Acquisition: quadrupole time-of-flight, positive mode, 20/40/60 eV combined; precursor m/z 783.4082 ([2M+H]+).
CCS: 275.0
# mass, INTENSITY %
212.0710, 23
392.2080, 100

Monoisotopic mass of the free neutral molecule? 391.2008
Elemental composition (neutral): C22H25N5O2
What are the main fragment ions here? 392.2080 C22H26N5O2+, 212.0710 C13H10NO2+
Inferred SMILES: CCc1nc(C2CCN(C(=O)c3cccc(OCc4cccnc4)c3)CC2)n[nH]1
